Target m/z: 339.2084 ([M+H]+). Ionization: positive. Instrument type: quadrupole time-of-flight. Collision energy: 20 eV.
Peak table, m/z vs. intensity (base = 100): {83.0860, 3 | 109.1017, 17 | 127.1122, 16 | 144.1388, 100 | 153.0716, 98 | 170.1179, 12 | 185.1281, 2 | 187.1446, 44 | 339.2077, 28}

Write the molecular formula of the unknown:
C18H27FN2O3
Translate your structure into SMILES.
COc1cccc(F)c1C(C)NC(=O)NCC1CCOC1C(C)C
